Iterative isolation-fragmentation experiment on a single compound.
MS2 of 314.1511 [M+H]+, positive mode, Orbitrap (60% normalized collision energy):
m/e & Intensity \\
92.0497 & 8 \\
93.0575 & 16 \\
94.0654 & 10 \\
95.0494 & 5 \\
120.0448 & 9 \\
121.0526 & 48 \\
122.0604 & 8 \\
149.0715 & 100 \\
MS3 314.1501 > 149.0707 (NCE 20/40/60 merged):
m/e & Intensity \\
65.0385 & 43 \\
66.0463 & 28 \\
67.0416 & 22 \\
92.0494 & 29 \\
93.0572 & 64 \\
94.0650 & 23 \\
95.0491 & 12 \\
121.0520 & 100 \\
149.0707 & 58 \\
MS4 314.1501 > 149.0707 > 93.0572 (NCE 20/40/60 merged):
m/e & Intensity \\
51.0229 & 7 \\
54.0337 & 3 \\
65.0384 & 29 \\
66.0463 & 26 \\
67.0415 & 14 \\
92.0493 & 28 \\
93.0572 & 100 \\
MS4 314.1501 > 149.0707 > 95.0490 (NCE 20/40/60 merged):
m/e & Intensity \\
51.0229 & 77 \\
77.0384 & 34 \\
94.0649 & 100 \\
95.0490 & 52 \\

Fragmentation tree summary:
C17H20N3O3+ -(C9H11NO2)-> C8H9N2O+ -(C2H2NO)-> C6H7N+
C17H20N3O3+ -(C9H11NO2)-> C8H9N2O+ -(C2H2N2)-> C6H7O+
Formula: C17H19N3O3
Smiles: CCOc1ccccc1NC(=O)Cn1nc(C2CC2)ccc1=O
